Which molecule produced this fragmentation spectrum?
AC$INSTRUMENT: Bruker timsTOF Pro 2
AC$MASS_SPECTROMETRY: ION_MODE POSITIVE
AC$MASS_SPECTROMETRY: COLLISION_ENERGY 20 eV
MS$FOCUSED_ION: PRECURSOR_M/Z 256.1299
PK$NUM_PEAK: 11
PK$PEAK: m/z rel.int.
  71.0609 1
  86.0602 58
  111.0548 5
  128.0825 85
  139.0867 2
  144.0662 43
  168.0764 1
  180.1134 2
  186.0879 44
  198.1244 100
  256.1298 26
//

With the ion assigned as [M+H]+, the free molecule has mass 256.1299 - 1.0073 = 255.1226.
At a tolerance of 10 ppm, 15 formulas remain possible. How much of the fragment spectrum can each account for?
C11H17N3O4 +2.8 ppm, 100%
C9H19F2N3OS +3.7 ppm, 97%
C9H22NO5P -3.7 ppm, 85%
C9H14FN7O -6.9 ppm, 100%
Candidate C11H17N3O4 preferred (+2.8 ppm, RDBE 5); candidates such as C9H14FN7O achieve the same coverage only with more heteroatom kinds.
Observed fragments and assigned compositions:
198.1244 C9H16N3O2+, loss of C2H2O2
186.0879 C7H12N3O3+, loss of C4H6O
144.0662 C6H10NO3+, loss of C5H8N2O
128.0825 C5H10N3O+, loss of C6H8O3
111.0548 C5H7N2O+, loss of C6H11NO3
86.0602 C4H8NO+, loss of C7H10N2O3
Conclusion: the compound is CC(C)c1nc(C2CN(C(=O)CO)CCO2)no1, formula C11H17N3O4.
